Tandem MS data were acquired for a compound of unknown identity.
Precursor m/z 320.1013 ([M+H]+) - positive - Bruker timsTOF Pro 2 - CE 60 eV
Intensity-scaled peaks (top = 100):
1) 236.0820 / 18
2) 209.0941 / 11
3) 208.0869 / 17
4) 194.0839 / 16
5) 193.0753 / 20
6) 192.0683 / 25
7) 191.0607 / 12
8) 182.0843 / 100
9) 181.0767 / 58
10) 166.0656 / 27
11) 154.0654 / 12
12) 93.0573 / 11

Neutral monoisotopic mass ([M+H]+): 320.1013 - 1.0073 = 319.0940 Da
Searched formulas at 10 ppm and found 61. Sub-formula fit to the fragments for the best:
C11H10FN9O2 -0.4 ppm, 100%
C12H14N7O2P -2.0 ppm, 100%
C16H12F3N3O +2.4 ppm, 100%
C10H17N5O5S -3.2 ppm, 100%
C18H13N3O3 -5.2 ppm, 100%
Tie-break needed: C16H12F3N3O = C18H13N3O3 on fragment coverage. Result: C16H12F3N3O (+2.4 ppm, RDBE 11).
My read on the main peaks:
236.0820 C14H10N3O+, loss of C2H3F3
208.0869 C13H10N3+, loss of C3H3F3O
194.0839 C13H10N2+, loss of C3H3F3NO
193.0753 C13H9N2+, loss of C3H4F3NO
192.0683 C13H8N2+, loss of C3H5F3NO
191.0607 C13H7N2+, loss of C3H6F3NO
93.0573 C6H7N+, loss of C10H6F3N2O
Substructure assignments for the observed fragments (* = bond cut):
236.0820 *C(=O)Nc1ccc(-n2ncc3ccccc32)cc1
208.0869 *Nc1ccc(-n2ncc3ccccc32)cc1
194.0839 *c1ccc(-n2ncc3ccccc32)cc1
193.0753 *c1ccc(-n2ncc3ccccc32)cc1
Structure: O=C(CC(F)(F)F)Nc1ccc(-n2ncc3ccccc32)cc1 (C16H12F3N3O).
